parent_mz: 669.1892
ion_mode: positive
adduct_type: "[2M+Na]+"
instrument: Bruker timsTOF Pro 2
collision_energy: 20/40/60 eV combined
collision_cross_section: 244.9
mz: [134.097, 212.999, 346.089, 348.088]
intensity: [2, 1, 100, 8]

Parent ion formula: C32H36F2N2NaO6S2+
Empirical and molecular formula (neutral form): C16H18FNO3S
Which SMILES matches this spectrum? COc1ccc(S(=O)(=O)Nc2c(C)cc(C)cc2C)c(F)c1
